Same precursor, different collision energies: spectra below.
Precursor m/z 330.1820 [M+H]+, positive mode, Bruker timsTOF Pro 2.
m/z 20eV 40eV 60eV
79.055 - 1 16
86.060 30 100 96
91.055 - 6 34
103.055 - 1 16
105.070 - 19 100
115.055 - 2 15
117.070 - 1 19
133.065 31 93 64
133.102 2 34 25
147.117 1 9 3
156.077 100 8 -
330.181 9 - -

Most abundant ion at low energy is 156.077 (C6H10N3O2+); at high energy it is 105.070 (C8H9+).
Give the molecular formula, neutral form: C18H23N3O3
What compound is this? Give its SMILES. CC(C)c1ccc(CCC(=O)N2CCOCC2c2ncon2)cc1
